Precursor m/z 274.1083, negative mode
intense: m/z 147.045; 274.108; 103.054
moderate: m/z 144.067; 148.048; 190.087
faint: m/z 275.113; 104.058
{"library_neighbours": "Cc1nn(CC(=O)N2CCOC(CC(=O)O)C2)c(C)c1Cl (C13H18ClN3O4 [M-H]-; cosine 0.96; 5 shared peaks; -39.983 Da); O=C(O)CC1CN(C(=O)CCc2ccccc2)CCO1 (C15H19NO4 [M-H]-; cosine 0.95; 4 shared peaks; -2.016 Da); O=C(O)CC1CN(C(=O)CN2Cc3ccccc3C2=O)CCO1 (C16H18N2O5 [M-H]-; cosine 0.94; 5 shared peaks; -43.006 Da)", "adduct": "[M-H]-", "formula": "C15H17NO4", "fragments": "190.087 C11H12NO2-, 144.067 C6H10NO3-, 103.054 C8H7-", "smiles": "O=C(O)CC1CN(C(=O)C2Cc3ccccc32)CCO1", "instrument": "Bruker timsTOF Pro 2", "collision_energy": "20 eV", "ccs": "178.5"}
